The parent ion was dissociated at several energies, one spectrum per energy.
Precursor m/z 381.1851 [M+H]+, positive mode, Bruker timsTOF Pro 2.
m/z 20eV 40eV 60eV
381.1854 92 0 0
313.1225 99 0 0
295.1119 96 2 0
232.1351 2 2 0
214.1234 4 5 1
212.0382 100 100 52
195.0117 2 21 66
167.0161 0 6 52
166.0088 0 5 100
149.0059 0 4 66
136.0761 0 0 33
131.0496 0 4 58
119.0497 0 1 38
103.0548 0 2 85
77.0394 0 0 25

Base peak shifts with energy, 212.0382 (C9H10NO3S+) first, then 166.0088 (C8H6O2S+) at the top of the ramp.
1. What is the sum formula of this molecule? C19H28N2O4S
2. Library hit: 5-[4-(cyclopentyloxy)piperidine-1-carbonyl]-2,3-dimethylbenzene-1-sulfonamide
3. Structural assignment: S(N)(=O)(=O)c1cc(C(=O)N2CCC(OC3CCCC3)CC2)cc(C)c1C
